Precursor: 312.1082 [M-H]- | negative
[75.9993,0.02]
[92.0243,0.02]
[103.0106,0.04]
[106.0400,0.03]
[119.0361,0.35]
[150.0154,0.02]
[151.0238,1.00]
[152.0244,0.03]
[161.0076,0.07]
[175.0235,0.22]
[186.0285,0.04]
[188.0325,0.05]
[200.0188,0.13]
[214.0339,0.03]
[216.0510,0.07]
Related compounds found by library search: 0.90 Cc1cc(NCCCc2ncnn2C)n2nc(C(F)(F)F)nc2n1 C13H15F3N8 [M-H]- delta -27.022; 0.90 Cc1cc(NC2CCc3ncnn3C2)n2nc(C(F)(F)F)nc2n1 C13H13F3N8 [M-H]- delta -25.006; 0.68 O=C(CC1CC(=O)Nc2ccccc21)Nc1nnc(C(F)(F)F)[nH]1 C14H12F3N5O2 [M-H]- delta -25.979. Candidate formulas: C9H20ClN5O5 (+0.6 ppm), C13H14F3N5O (+1.4 ppm), C12H19ClF3N3O (-4.5 ppm), C10H23N3O4S2 (+7.9 ppm), C8H21ClN7O2P (-9.0 ppm); 38 CHNOPSFCl formulas within 10 ppm. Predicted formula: C13H14F3N5O. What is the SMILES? Cc1cc(NC2C=CC(CO)C2)n2nc(C(F)(F)F)nc2n1. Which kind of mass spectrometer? Bruker timsTOF Pro 2. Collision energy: 60 eV. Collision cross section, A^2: 168.2.
